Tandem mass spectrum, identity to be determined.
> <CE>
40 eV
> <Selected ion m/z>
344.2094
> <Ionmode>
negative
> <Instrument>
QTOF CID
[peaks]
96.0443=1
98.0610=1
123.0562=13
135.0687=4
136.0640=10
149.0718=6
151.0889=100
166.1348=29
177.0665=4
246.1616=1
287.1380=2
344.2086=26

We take [M-H]-, so the intact neutral weighs 344.2094 + 1.0073 = 345.2167 Da.
Mass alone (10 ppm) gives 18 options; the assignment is C18H27N5O2, error +0.6 ppm, RDBE 8.
Main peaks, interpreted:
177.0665 C9H9N2O2-, loss of C9H17N3
166.1348 C9H16N3-, loss of C9H10N2O2
151.0889 C8H11N2O-, loss of C10H15N3O
149.0718 C8H9N2O-, loss of C10H17N3O
123.0562 C6H7N2O-, loss of C12H19N3O
Product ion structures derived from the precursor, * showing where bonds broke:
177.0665 *C(=O)c1c(CC)c(CC)n[nH]c1=O
166.1348 *Nc1cc(CC(C)(C)C)nn1C
151.0889 *c1c(CC)c(CC)n[nH]c1=O
149.0718 *c1c(CC)c(CC)n[nH]c1=O
Note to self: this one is CCc1n[nH]c(=O)c(C(=O)Nc2cc(CC(C)(C)C)nn2C)c1CC, C18H27N5O2.
